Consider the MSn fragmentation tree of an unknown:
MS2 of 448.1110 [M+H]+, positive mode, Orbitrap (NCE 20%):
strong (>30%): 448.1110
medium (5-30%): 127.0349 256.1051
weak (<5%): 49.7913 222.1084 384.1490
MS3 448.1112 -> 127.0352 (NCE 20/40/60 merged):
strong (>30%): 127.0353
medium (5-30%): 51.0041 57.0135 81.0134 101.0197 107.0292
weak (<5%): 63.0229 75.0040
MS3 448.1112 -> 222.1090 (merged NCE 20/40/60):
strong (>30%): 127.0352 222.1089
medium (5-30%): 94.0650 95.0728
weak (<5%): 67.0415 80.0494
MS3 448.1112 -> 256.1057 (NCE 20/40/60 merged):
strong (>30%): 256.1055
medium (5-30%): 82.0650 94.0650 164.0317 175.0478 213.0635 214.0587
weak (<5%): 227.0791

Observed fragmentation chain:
C19H19F5N3O2S+ -(C12H14F3N3O2S)-> C7H5F2+
C19H19F5N3O2S+ -(C7H6F2O2S)-> C12H13F3N3+
formula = C19H18F5N3O2S
smiles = O=S(=O)(Cc1cc(F)ccc1F)N1CCC2CN(c3ccc(C(F)(F)F)cn3)CC21
